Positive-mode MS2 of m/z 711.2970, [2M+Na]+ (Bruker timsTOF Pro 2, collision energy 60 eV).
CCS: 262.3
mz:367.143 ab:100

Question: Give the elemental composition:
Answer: C19H21FN2O3
Question: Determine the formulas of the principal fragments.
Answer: 367.143 C19H21FN2NaO3+
